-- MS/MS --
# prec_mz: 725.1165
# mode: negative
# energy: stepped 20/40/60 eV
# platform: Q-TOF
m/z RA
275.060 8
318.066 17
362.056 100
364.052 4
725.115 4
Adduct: [2M-H]-
Neutral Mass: 363.0622
Formula: C16H14ClN3O5
Fragments: 362.056 C16H13ClN3O5-, 318.066 C15H13ClN3O3-
Smiles: O=C(NCc1ccc(C(=O)O)o1)c1ccc(Cl)c(N2CCNC2=O)c1
